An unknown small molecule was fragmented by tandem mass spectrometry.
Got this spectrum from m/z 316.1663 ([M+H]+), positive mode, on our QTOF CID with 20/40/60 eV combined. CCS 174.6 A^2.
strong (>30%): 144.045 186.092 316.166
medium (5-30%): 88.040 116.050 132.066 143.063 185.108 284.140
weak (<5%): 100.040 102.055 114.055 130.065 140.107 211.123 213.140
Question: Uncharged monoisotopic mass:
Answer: 315.1583
Question: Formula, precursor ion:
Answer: C17H22N3O3+
Question: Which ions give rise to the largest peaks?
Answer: 186.092 C12H12NO+; 144.045 C9H6NO+; 116.050 C8H6N+
Question: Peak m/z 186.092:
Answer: C12H12NO+
Question: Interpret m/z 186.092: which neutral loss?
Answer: C5H10N2O2
Question: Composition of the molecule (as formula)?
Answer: C17H21N3O3
Question: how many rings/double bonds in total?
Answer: 9
Question: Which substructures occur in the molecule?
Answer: amide; methoxy; carbamate; benzene ring; indole
Question: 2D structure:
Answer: CCCn1cc(C(=O)NC2CN(C(=O)OC)C2)c2ccccc21
